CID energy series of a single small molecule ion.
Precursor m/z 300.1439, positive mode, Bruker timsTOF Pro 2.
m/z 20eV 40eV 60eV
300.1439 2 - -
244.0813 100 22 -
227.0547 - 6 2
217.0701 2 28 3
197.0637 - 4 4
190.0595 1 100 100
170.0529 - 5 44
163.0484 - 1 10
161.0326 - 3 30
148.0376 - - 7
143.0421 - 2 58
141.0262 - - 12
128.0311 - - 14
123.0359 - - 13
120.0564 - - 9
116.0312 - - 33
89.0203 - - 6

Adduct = [M+H]+
Fragments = 244.0813 C9H9F3N5+; 161.0326 C6H4F3N2+; 143.0421 C6H5F2N2+; 141.0262 C6H3F2N2+; 128.0311 C6H4F2N+; 123.0359 C6H4FN2+
Formula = C13H16F3N5
Smiles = FC(F)(F)c1cc(C)nc(Nc2cnn(C(C)(C)C)c2)n1
